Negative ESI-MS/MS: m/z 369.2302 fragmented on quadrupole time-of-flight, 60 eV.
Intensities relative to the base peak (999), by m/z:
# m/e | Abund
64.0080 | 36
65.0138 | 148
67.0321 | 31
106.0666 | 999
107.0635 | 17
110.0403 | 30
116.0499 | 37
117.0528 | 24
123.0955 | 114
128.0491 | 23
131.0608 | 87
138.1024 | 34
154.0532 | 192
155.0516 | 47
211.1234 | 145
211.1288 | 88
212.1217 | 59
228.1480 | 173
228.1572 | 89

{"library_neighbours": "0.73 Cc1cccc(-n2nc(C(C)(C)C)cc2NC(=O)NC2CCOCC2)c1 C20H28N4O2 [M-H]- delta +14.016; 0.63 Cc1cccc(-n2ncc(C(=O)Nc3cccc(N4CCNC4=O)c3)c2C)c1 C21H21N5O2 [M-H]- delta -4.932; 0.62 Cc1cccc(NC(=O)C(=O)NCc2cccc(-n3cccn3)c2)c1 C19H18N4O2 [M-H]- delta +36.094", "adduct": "[M-H]-", "neutral_mass": "370.2369", "candidate_formulas": "C21H30N4O2 (+1.6 ppm), C17H35FO7 (+2.1 ppm), C14H35N4O5P (+8.0 ppm); 36 CHNOPSFCl formulas within 10 ppm", "formula": "C21H30N4O2", "smiles": "CC(C)(C)c1cc(NC(=O)NCC2CCC(O)C2)n(-c2ccccc2C)n1"}
